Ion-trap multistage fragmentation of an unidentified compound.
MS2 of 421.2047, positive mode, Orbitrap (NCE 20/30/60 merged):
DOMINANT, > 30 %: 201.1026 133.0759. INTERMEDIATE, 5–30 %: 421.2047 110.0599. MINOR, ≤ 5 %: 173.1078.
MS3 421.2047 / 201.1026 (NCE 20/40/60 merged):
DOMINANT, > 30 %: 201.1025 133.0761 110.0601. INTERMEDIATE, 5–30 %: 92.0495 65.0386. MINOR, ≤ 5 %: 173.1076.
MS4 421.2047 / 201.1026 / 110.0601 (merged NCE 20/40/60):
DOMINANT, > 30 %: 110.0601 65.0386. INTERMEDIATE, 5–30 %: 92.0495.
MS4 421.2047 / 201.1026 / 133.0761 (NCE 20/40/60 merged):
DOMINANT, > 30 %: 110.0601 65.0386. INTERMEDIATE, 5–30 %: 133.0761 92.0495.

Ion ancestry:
C24H26FN4O2+, minus C12H13FN2O gives C12H13N2O+, minus C4H4O gives C8H9N2+
Adduct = [M+H]+
Formula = C24H25FN4O2
Class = Organoheterocyclic compounds / Pyridopyrimidines
Smiles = Cc1nc2c(C)cccn2c(=O)c1CCN1CCC(c2noc3cc(F)ccc23)CC1
Name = Ocaperidone
